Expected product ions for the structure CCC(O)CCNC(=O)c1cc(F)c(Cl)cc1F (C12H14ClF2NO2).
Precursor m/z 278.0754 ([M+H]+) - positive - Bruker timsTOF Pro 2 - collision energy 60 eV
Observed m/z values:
strong (>30%): 96.9833 112.0125 [C6H2F2+] 146.9801 [C6H2ClF2+]
medium (5-30%): 174.9750 174.9792 174.9839
Collision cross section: 157.2
